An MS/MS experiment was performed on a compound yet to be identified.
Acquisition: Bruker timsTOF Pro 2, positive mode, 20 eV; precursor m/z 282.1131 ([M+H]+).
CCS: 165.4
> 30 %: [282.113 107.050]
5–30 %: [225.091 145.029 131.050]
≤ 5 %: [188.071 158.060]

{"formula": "C17H15NO3", "smiles": "c1(C(=O)N(C)Cc2cccc(O)c2)cc2ccccc2o1"}
